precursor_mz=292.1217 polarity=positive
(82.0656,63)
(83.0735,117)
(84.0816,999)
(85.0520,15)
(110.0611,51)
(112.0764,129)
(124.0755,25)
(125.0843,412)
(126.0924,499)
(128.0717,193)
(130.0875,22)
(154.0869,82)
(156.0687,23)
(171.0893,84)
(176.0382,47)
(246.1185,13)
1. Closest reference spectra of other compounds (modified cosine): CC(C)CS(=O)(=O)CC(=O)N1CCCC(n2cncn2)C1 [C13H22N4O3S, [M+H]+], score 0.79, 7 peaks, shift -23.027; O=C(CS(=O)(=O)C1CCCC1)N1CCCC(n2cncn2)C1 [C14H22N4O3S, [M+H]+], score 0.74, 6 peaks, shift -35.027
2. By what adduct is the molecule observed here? [M+H]+
3. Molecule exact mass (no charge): 291.1140
4. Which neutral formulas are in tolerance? C12H21NO5S (+1.3 ppm), C9H20ClF2N3O3 (-5.8 ppm), C10H18FN5O2S (-7.2 ppm), C11H22N3O2PS (-9.0 ppm); 30 CHNOPSFCl formulas within 10 ppm
5. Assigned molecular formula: C12H21NO5S
6. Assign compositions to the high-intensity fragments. 171.0893 C8H13NO3+; 154.0869 C8H12NO2+; 128.0717 C6H10NO2+; 126.0924 C7H12NO+; 125.0843 C7H11NO+; 112.0764 C6H10NO+; 84.0816 C5H10N+; 83.0735 C5H9N+
7. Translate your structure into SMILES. CC(C)CS(=O)(=O)CC(=O)N1CCC(C)(C(=O)O)C1
8. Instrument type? Bruker timsTOF Pro 2
9. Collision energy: 40 eV
10. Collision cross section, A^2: 165.2
